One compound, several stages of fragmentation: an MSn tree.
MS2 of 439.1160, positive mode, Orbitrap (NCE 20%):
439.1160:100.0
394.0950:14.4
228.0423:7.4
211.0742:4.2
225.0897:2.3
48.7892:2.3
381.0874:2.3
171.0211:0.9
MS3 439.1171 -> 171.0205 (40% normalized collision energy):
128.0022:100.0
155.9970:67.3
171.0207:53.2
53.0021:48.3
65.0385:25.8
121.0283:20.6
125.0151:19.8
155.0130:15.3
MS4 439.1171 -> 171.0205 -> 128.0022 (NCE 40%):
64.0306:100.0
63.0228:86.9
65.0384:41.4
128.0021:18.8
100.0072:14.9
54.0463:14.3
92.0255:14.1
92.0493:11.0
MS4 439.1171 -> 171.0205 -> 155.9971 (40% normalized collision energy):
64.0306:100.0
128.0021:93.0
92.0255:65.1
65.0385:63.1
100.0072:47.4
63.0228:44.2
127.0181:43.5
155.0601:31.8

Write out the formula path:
C22H20ClN4O4+ -(C14H12N4O2)-> C8H8ClO2+ -(C2H3O)-> C6H5ClO+
C22H20ClN4O4+ -(C14H12N4O2)-> C8H8ClO2+ -(CH3)-> C7H5ClO2+
{"adduct": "[M+H]+", "formula": "C22H19ClN4O4", "smiles": "c1(NCc2cc(Cl)c(OCC(N)=O)c(OC)c2)cccc(-c2nc3ncccc3o2)c1", "name": "2-{2-chloro-6-methoxy-4-[(3-[1,3]oxazolo[4,5-b]pyridin-2-ylanilino)methyl]phenoxy}acetamide"}
